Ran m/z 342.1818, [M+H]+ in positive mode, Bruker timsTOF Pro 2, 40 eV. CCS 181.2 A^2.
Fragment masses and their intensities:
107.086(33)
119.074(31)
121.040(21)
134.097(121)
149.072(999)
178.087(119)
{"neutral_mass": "341.1739", "precursor_ion": "C19H24N3O3+", "fragments": "178.087 C10H12NO2+, 149.072 C8H9N2O+, 134.097 C9H12N+, 119.074 C8H9N+", "formula": "C19H23N3O3", "rdbe": "10", "groups": "ester; amide; methoxy; benzene ring; pyrazole", "smiles": "O=C(c1cnn2c1CCCC2)N(CCC(=O)OC)c1ccccc1C"}
